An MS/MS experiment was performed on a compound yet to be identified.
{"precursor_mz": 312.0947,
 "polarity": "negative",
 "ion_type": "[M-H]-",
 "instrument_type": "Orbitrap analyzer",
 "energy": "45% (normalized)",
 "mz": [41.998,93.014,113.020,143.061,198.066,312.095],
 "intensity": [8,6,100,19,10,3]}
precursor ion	C17H12F2N3O-
diagnostic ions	41.998 = cyanate
formula	C17H13F2N3O
groups	amide, benzene ring, imidazole, aryl fluoride
smiles	O=C(NCc1ccc(-n2ccnc2)cc1)c1ccc(F)c(F)c1
name	3,4-DIFLUORO-N-{[4-(1H-IMIDAZOL-1-YL)PHENYL]METHYL}BENZAMIDE
